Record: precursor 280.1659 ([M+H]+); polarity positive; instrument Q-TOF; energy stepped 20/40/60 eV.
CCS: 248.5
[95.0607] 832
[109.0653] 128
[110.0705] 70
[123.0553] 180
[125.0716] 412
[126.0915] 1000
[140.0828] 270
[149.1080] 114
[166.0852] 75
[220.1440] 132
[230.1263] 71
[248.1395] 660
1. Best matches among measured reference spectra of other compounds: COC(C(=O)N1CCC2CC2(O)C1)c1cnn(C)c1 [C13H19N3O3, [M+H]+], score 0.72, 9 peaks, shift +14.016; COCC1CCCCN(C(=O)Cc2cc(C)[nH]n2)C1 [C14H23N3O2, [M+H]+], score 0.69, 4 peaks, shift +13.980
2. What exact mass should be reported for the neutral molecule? 279.1583
3. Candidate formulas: C14H21N3O3 (+1.2 ppm), C12H26NO4P (-4.7 ppm), C8H22N7O2P (+4.9 ppm), C14H21F4N (-8.6 ppm), C12H20F3N3O (+9.9 ppm); 11 CHNOPSFCl formulas within 10 ppm
4. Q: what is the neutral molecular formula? C14H21N3O3
5. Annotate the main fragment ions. 248.1395 C13H18N3O2+; 140.0828 C6H10N3O+; 126.0915 C7H12NO+; 125.0716 C6H9N2O+; 95.0607 C5H7N2+
6. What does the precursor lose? CH4O (methanol) to 248.1395
7. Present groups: amide, methoxy, pyrazole
8. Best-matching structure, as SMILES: COC(C(=O)NC1CCOC1C1CC1)c1cnn(C)c1
